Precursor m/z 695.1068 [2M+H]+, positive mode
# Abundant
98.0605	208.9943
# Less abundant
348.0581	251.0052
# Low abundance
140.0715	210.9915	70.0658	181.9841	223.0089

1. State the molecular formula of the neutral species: C16H14ClN3O2S
2. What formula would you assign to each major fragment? 98.0605 C5H8NO+
3. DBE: 11
4. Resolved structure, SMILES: O=C1CCCC(Cc2nc(-c3sc4ccccc4c3Cl)no2)N1
5. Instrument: Bruker timsTOF Pro 2
6. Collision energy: 60 eV
7. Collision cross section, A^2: 239.0
